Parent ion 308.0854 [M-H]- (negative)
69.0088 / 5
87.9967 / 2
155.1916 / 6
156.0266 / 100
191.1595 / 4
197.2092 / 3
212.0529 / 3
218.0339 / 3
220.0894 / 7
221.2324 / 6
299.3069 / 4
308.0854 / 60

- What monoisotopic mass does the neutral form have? 309.0925
- Formula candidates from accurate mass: C14H13F2N3O3 (+0.6 ppm), C10H12FN9S (+2.1 ppm), C9H17ClFN7S (-3.9 ppm); 50 CHNOPSFCl formulas within 10 ppm
- Which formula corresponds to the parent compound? C14H13F2N3O3
- Can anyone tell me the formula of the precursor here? C14H12F2N3O3-
- Give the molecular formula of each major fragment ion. 220.0894 C11H11FN3O-, 156.0266 C7H4F2NO-
- SMILES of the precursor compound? O=C(NC1COCC1Oc1cn[nH]c1)c1ccc(F)c(F)c1
- Compound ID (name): 3,4-difluoro-N-[(3S,4S)-4-(1H-pyrazol-4-yloxy)oxolan-3-yl]benzamide
- Which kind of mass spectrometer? Bruker timsTOF Pro 2
- Collision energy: 20 eV
- Collision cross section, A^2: 173.8
